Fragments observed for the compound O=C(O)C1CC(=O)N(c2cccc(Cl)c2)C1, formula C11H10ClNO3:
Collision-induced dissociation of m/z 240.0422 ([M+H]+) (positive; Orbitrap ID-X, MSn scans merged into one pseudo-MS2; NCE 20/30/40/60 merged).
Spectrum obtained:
75.023;24 "C6H3+",105.057;15 "C7H7N+",140.026;100 "C7H7ClN+",194.037;11 "C10H9ClNO+",240.042;25 "C11H11ClNO3+"
